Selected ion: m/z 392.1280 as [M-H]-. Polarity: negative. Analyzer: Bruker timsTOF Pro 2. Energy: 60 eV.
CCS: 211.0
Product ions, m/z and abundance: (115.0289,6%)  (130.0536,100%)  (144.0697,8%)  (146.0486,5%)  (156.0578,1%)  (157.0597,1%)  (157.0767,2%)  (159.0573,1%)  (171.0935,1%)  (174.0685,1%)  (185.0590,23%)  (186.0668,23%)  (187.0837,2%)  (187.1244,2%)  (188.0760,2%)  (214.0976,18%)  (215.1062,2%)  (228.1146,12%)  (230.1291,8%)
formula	C18H23N3O5S
name	(2S)-2-{[1-(1,1-dioxo-1lambda6-thiolan-3-yl)-2-methyl-1H-1,3-benzodiazol-5-yl]formamido}-3-methylbutanoic acid
smiles	Cc1nc2cc(C(=O)NC(C(=O)O)C(C)C)ccc2n1C1CCS(=O)(=O)C1
